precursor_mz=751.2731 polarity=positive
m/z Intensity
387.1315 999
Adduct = [2M+Na]+
Formula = C21H20N2O4
Instrument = Bruker timsTOF Pro 2
Collision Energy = 40 eV
Ccs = 259.3
